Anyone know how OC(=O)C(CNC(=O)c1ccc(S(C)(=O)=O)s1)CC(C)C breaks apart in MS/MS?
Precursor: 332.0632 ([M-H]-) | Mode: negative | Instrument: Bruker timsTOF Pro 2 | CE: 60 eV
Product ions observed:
63.963 ... 0.11 O2S-, 78.987 ... 0.53 CH3O2S-, 80.981 ... 1.00 C4HS-, 97.984 ... 0.10, 113.014 ... 0.02, 160.973 ... 0.29 C5H5O2S2-
